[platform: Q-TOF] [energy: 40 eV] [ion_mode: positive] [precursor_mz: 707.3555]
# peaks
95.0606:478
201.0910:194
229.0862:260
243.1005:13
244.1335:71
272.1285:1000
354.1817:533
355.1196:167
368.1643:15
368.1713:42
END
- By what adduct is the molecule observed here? [2M+H]+
- Give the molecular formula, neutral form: C20H23N3O3
- Proposed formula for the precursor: C40H47N6O6+
- Give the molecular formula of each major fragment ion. 354.1817 C20H24N3O3+; 272.1285 C16H18NO3+; 244.1335 C15H18NO2+; 229.0862 C14H13O3+; 201.0910 C13H13O2+; 95.0606 C5H7N2+
- Can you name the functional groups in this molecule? amide; benzene ring; furan; pyrazole
- Assigned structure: CN(Cc1cnn(C)c1)C(=O)COc1ccc2oc3c(c2c1)CCCC3
